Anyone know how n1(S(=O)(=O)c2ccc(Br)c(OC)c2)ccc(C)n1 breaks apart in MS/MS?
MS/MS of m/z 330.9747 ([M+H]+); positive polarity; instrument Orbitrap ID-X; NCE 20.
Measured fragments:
124.0516 2
200.9543 15
202.9700 4
212.9656 17
248.9215 100
330.9747 2
